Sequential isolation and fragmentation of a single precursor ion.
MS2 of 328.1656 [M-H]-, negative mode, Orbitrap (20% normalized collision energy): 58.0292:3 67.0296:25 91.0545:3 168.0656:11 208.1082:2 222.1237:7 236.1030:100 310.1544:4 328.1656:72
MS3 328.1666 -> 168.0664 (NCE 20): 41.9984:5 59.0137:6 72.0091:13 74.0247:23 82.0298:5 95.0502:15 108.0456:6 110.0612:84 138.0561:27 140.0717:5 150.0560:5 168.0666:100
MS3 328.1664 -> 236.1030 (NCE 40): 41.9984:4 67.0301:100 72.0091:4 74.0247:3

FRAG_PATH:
C18H22N3O3- -(C10H12N2)-> C8H10NO3-
C18H22N3O3- -(C7H8)-> C11H14N3O3-
- Empirical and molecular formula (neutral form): C18H23N3O3
- Assigned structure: c1ccc(COCC(=O)NC2CC(Cn3ccnc3)CC2O)cc1
